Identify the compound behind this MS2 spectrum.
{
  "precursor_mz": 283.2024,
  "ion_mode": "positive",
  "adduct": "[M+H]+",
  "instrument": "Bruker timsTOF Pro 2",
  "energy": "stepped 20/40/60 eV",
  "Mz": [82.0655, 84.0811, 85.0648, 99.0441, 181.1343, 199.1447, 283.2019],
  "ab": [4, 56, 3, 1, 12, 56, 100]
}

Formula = C15H26N2O3
Name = N-[1-(2,2-dimethylpropanoyl)piperidin-4-yl]oxolane-3-carboxamide
Smiles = CC(C)(C)C(=O)N1CCC(NC(=O)C2CCOC2)CC1
